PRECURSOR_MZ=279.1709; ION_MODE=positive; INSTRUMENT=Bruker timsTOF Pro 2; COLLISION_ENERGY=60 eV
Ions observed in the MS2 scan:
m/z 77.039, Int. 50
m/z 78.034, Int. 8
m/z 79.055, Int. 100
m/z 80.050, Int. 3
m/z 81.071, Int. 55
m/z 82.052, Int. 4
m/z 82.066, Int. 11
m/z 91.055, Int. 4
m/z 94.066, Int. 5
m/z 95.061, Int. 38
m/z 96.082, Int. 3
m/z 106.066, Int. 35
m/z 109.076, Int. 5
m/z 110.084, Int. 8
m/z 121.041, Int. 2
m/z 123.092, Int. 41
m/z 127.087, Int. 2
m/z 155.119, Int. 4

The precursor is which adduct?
[M+H]+
Monoisotopic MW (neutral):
278.1630
Formula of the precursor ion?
C15H23N2O3+
What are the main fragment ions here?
123.092 C7H11N2+, 95.061 C5H7N2+, 81.071 C6H9+, 79.055 C6H7+, 77.039 C6H5+
m/z 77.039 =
C6H5+
Candidate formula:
C15H22N2O3
Unsaturation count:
6
Can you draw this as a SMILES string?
COCC1(c2noc(C3CC34CCOC4)n2)CCCC1
